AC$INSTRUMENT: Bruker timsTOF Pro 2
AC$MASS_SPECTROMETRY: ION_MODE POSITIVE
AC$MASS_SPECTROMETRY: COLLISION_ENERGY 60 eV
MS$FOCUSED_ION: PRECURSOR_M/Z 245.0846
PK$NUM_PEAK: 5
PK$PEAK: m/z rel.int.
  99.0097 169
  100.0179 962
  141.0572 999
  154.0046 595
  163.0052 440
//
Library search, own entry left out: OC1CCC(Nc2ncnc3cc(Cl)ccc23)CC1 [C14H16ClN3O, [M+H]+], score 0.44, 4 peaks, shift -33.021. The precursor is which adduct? [M+H-H2O]+. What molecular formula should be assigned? C14H15ClN2O. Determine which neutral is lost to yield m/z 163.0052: C6H10. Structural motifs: alcohol, aniline nitrogen, nitrile, benzene ring, pyrrolidine, aryl chloride. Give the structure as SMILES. N#Cc1ccc(N2CCC(O)(C3CC3)C2)cc1Cl. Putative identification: 2-chloro-4-(3-cyclopropyl-3-hydroxypyrrolidin-1-yl)benzonitrile.
